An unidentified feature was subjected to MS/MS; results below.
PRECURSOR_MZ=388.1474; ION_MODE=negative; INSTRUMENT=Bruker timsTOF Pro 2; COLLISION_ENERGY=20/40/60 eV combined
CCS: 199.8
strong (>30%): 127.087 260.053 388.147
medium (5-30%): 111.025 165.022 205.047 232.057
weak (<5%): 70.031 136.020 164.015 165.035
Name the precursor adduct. [M-H]-
Composition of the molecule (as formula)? C20H21F2N3O3
In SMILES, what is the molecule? CCN1CCN(C(=O)NCc2ccc(Oc3ccccc3F)c(F)c2)CC1=O
